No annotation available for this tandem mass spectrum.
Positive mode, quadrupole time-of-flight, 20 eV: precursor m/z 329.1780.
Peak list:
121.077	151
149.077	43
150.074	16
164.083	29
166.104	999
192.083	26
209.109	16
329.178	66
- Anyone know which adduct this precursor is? [M+H]+
- Which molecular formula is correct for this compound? C18H21FN4O
- Can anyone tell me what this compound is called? 6-fluoro-1-methyl-N-(4,5,6,7-tetrahydro-1H-indazol-6-yl)-1,2,3,4-tetrahydroisoquinoline-2-carboxamide
- Proposed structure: CC1c2ccc(F)cc2CCN1C(=O)NC1CCc2cn[nH]c2C1
